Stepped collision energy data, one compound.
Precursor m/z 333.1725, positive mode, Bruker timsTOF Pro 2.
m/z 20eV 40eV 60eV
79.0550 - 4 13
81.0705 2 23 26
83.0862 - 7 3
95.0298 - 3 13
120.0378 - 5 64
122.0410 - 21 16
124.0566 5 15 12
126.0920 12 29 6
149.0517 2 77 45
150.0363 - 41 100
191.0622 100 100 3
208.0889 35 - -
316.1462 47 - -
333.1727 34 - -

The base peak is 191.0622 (C10H8FN2O+) when the collision energy is low and 150.0363 (C8H5FNO+) when it is high.
Q: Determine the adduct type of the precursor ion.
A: [M+H]+
Q: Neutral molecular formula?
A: C17H21FN4O2
Q: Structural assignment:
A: c1cccc(F)c1C(NC(=O)C1CCCC(N)C1)c1noc(C)n1
